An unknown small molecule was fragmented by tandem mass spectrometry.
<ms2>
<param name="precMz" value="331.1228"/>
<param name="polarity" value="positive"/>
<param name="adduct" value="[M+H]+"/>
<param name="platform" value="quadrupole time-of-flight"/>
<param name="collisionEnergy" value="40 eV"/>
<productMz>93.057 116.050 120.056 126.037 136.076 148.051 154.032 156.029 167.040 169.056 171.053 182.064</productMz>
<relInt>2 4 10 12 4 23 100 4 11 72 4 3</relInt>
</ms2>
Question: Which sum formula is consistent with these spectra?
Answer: C16H18N4O2S
Question: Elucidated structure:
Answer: COc1cc(SC)ccc1NCc1cc(-c2cnn(C)c2)no1
